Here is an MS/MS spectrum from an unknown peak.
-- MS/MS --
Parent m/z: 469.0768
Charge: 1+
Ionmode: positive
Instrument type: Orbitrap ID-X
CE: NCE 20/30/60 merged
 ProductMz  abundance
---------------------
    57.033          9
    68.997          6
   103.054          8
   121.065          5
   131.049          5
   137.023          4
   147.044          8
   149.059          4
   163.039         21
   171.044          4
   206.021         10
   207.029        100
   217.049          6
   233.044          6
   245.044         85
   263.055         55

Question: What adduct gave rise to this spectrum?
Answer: [M+H]+
Question: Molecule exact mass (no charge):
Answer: 468.0693
Question: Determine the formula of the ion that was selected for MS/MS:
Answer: C23H17O11+
Question: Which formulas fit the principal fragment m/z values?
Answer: 263.055 C13H11O6+, 245.044 C13H9O5+, 207.029 C10H7O5+, 206.021 C10H6O5+, 163.039 C9H7O3+
Question: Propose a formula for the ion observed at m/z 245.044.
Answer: C13H9O5+
Question: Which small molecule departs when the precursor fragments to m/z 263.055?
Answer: C10H6O5
Question: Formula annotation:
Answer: C23H16O11
Question: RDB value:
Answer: 16
Question: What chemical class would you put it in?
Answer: Organoheterocyclic compounds > Benzopyrans > 1-benzopyrans
Question: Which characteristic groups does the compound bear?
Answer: carboxylic acid, alcohol, benzene ring
Question: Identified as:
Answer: cromolyn
Question: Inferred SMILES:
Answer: O=C(O)c1cc(=O)c2c(OCC(O)COc3cccc4oc(C(=O)O)cc(=O)c34)cccc2o1
